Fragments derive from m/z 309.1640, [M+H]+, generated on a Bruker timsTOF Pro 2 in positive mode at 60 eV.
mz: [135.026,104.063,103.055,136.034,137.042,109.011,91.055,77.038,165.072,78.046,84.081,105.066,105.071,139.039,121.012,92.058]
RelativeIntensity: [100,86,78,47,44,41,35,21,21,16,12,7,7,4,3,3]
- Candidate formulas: C24H20 (+0.7 ppm), C16H24N2O2S (+2.8 ppm), C12H24N2O7 (-5.3 ppm), C13H28N2O2S2 (-8.1 ppm); 26 CHNOPSFCl formulas within 10 ppm
- Proposed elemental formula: C16H24N2O2S
- Can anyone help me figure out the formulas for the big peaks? 137.042 C8H9S+; 136.034 C8H8S+; 135.026 C8H7S+; 109.011 C6H5S+; 104.063 C8H8+; 103.055 C8H7+; 91.055 C7H7+; 77.038 C6H5+
- Best-matching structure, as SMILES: C(C)(NC(=O)N1CCCC(O)C1)c1ccc(SCC)cc1
